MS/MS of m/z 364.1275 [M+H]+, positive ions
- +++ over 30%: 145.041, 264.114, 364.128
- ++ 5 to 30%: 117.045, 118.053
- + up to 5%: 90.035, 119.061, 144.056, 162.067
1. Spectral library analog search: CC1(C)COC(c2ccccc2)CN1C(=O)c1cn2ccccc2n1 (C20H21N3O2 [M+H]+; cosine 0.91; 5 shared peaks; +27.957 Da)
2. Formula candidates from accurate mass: C18H16F3N3O2 (+2.1 ppm), C18H22ClN3OS (+8.3 ppm), C11H21F3N3O5P (+8.6 ppm); 98 CHNOPSFCl formulas within 10 ppm
3. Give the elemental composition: C18H16F3N3O2
4. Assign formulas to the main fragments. 118.053 C7H6N2+
5. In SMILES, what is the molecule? c1(CNC(=O)c2ccc3[nH]cnc3c2)ccc(COCC(F)(F)F)cc1
6. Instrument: Bruker timsTOF Pro 2
7. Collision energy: stepped 20/40/60 eV
8. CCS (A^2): 174.3
